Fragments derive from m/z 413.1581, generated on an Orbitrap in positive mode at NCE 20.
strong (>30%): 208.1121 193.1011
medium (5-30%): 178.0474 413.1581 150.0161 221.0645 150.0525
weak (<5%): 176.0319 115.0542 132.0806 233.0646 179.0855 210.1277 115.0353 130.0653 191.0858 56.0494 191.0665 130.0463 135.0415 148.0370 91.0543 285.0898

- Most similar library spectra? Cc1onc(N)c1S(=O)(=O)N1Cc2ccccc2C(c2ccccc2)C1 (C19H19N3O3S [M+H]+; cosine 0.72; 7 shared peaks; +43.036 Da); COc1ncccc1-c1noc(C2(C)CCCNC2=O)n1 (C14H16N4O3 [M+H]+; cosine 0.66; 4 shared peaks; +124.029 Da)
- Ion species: [M+H]+
- Which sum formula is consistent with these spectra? C22H19F3N4O
- Determine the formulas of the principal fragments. 221.0645 C7H8F3N4O+; 208.1121 C15H14N+; 193.1011 C15H13+; 115.0542 C9H7+
- Please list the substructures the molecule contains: amide; benzene ring; trifluoromethyl
- Which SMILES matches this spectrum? FC(F)(F)c1c(C(=O)N2Cc3ccccc3C(c3ccccc3)C2)nnn1C1CC1
